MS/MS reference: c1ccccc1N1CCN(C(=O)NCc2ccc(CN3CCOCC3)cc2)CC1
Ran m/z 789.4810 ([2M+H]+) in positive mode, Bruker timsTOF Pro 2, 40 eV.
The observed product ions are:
mz_values <- c(163.123, 395.245, 233.128, 308.177)
intensity_values <- c(1.000, 0.528, 0.109, 0.084)
